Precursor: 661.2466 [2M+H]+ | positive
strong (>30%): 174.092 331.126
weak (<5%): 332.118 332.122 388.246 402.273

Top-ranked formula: C15H17F3N2O3
The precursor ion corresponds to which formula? C30H35F6N4O6+
Predicted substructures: amide; lactam; benzene ring; trifluoromethyl
Structure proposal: CC(NC(=O)COCC(F)(F)F)c1ccc2c(c1)CCC(=O)N2
MS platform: Bruker timsTOF Pro 2
Which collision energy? 20 eV
Collision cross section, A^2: 241.3
